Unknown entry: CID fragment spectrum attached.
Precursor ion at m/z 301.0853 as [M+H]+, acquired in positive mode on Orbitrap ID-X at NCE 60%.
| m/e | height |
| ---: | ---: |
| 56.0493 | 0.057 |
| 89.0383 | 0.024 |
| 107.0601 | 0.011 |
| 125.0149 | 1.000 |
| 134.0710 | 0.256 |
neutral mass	300.0778
precursor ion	C15H14ClN4O+
fragments	134.0710 C7H8N3+; 125.0149 C7H6Cl+
formula	C15H13ClN4O
smiles	Cc1cn2nc(C(=O)NCc3ccccc3Cl)ccc2n1
